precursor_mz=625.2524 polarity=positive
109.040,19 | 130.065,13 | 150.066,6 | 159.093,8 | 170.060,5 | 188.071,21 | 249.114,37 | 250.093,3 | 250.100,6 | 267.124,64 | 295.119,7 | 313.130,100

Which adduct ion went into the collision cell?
[2M+H]+
What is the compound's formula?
C16H16N4O3
Elemental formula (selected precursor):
C32H33N8O6+
Which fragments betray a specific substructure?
159.093 = tryptophan immonium, 130.065 = indolylmethyl (quinolinium)
Double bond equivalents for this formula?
11
SMILES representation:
Cc1cc(C(=O)NC(Cc2c[nH]c3ccccc23)C(=O)O)n[nH]1
Instrument:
Bruker timsTOF Pro 2
CE:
stepped 20/40/60 eV
CCS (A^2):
235.4
